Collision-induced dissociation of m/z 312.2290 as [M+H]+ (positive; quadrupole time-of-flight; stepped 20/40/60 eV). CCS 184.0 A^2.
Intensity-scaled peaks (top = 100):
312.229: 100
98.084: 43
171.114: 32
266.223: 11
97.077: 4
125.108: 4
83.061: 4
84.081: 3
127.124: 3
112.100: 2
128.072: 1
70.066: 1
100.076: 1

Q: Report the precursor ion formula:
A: C16H30N3O3+
Q: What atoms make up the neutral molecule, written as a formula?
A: C16H29N3O3
Q: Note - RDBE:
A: 4
Q: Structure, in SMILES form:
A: CC1CCCC(NC(=O)CN2CCN(C(C)C(=O)O)CC2)C1
